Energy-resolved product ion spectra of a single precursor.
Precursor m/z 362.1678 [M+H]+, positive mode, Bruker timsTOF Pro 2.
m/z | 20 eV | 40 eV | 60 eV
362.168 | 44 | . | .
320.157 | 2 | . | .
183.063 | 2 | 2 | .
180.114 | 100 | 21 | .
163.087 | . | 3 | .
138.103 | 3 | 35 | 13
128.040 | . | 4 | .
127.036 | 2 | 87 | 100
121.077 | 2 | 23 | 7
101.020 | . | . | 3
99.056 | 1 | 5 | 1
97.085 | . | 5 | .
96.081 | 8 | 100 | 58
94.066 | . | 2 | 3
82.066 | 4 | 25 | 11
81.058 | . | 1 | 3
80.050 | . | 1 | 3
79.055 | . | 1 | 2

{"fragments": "127.036 C7H5F2+, 96.081 C6H10N+, 82.066 C5H8N+", "formula": "C19H21F2N3O2", "smiles": "Cc1nnc(C23CCC2CCN3C(=O)CCCc2c(F)cccc2F)o1"}
